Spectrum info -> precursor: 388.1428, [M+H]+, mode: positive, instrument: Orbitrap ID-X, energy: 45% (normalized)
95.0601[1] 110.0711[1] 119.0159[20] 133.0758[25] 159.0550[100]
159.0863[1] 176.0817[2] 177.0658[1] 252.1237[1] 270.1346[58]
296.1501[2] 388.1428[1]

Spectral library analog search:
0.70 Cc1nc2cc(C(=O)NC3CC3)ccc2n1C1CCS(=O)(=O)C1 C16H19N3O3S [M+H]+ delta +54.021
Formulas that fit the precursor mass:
C19H14FN9 (-0.2 ppm), C17H23ClFN3O4 (-1.5 ppm), C18H21N5O3S (-2.5 ppm), C18H26FNO3S2 (+4.4 ppm); 56 CHNOPSFCl formulas within 5 ppm
Which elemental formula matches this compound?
C18H21N5O3S
MS2 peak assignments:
270.1346 C14H16N5O+; 133.0758 C8H9N2+; 119.0159 C4H7O2S+
Write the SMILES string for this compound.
Cc1nn(C2CCS(=O)(=O)C2)c(C)c1NC(=O)c1ccc2c(c1)ncn2C
